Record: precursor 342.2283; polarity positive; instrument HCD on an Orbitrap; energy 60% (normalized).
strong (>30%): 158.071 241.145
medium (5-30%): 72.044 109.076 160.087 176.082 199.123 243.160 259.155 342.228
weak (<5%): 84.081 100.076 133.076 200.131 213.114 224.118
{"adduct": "[M+H]+", "neutral_mass": "341.2216", "fragments": "259.155 C14H19N4O+, 243.160 C14H19N4+, 241.145 C14H17N4+, 160.087 C9H10N3+, 158.071 C9H8N3+, 100.076 C5H10NO+, 84.081 C5H10N+, 72.044 C3H6NO+", "diagnostic_ions": "84.081 = tetrahydropyridinium (piperidine type)", "formula": "C19H27N5O", "rdbe": "9", "groups": "amide; pyridine; piperidine; pyrimidine", "smiles": "CCN(CC)C(=O)c1nc(N2CCCCC2)c2c(C)cc(C)nc2n1", "name": "N,N-DIETHYL-5,7-DIMETHYL-4-(PIPERIDIN-1-YL)PYRIDO[2,3-D]PYRIMIDINE-2-CARBOXAMIDE"}
